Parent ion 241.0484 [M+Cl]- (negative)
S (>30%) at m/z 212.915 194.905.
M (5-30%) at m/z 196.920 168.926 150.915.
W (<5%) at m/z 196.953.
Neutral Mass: 206.0790
Candidate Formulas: C8H14O6 (-0.2 ppm), C9H18OS2 (-4.4 ppm)
Formula: C8H14O6
Instrument: Orbitrap ID-X
Collision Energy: 15% (normalized)
